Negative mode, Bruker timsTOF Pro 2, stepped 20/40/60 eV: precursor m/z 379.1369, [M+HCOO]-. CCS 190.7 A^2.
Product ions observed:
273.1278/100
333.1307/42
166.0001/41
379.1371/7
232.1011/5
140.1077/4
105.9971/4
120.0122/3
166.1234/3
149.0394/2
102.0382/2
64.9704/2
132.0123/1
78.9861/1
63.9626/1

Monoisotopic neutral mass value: 334.1385
Report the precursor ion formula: C15H27N2O5S2-
Peak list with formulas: 333.1307 C14H25N2O3S2-; 273.1278 C12H21N2O3S-; 166.0001 C4H8NO2S2-
m/z 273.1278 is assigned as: C12H21N2O3S-
Detected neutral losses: CH2O2 (formic acid from the adduct) to 333.1307
Molecular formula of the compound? C14H26N2O3S2
Note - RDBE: 3
Which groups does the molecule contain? amide; sulfonamide; thioether
Translate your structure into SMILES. CC1(C)CC(CC(=O)NCCS(=O)(=O)N2CCSCC2)C1
